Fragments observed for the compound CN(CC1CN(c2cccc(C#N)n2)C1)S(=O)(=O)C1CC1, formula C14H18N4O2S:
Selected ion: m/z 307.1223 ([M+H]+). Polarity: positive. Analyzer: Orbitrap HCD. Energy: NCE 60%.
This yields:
minor (<5%)	42.034 70.065 82.065 105.000 148.043 170.071 172.087
moderate (5-30%)	41.038 44.049 105.044 121.039 143.060
major (>30%)	132.055 144.055 158.071
